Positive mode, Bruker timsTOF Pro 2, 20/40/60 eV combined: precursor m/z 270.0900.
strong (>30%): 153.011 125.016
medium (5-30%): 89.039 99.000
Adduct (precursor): [M+H]+. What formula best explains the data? C13H16ClNO3. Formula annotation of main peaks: 153.011 C8H6ClO+; 125.016 C7H6Cl+; 89.039 C7H5+. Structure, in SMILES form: c1cc(C)cc(Cl)c1C(=O)N(C)C(CC)C(=O)O. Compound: 2-[1-(2-chloro-4-methylphenyl)-N-methylformamido]butanoic acid.
